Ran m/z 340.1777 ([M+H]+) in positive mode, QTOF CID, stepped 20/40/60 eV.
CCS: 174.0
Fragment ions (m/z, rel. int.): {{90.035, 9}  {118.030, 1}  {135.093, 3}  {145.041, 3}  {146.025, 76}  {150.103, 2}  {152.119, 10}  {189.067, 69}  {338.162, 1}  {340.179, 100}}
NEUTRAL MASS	339.1695
FRAGMENTS	189.067 C10H9N2O2+; 152.119 C8H14N3+; 90.035 C6H4N+
FORMULA	C18H21N5O2
RDBE	11
SMILES	O=c1c2ccccc2nc(N2CCC(c3ncc[nH]3)CC2)n1CCO
NAME	3-(2-hydroxyethyl)-2-[4-(1H-imidazol-2-yl)piperidin-1-yl]-3,4-dihydroquinazolin-4-one
